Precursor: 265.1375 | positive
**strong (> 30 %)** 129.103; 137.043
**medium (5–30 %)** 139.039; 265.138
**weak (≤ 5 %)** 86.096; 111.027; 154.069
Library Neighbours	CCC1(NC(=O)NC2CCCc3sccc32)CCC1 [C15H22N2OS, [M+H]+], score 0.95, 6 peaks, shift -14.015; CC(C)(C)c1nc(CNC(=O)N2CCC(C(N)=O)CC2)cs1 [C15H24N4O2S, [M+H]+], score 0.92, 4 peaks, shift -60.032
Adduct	[M+H]+
Formula	C14H20N2OS
Fragments	154.069 C8H12NS+, 137.043 C8H9S+, 129.103 C6H13N2O+
Rdbe	6
Smiles	CC1(NC(=O)NC2CCCc3sccc32)CCC1
Name	3-(1-methylcyclobutyl)-1-(4,5,6,7-tetrahydro-1-benzothiophen-4-yl)urea
Instrument	Bruker timsTOF Pro 2
Collision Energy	20 eV
Ccs	159.2
